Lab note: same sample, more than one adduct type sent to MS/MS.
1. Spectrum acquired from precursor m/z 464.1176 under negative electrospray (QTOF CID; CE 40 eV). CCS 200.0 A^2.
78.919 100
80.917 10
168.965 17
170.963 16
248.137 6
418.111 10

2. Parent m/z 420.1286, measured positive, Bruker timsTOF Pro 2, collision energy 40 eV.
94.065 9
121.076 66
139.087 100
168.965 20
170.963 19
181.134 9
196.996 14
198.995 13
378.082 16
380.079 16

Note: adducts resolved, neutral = 419.1194 from 464.1176 as [M+HCOO]-; 419.1213 from 420.1286 as [M+H]+.
formula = C20H26BrN3O2
fragments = from the [M+H]+ precursor, 378.082 C17H21BrN3O2+, 196.996 C9H10Br+, 168.965 C7H6Br+, 139.087 C7H11N2O+, 121.076 C7H9N2+
smiles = O1CCC(C(=O)NC(C)Cc2ccc(Br)cc2)C1c1cnn(C(C)C)c1
